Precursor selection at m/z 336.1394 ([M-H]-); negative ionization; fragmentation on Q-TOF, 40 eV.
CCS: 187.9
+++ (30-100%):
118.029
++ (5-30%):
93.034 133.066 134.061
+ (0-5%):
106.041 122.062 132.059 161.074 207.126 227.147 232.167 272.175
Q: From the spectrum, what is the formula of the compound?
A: C16H23N3O3S
Q: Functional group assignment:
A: primary amine; sulfonamide; benzene ring
Q: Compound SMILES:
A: NC1(CNS(=O)(=O)Cc2noc3ccccc23)CCCCCC1
